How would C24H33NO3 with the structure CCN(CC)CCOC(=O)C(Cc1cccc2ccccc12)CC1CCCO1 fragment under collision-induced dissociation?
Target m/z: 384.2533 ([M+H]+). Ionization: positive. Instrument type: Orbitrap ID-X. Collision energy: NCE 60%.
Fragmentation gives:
# Moderate (5-30%)
179.086 [C14H11+], 85.065 [C5H9O+], 44.050 [C2H6N+], 181.065 [C13H9O+], 165.070 [C13H9+], 67.054 [C5H7+], 71.049 [C4H7O+], 153.070 [C12H9+], 97.065 [C6H9O+]
# Major (above 30% of base peak)
100.112 [C6H14N+], 141.070 [C11H9+], 72.081 [C4H10N+]
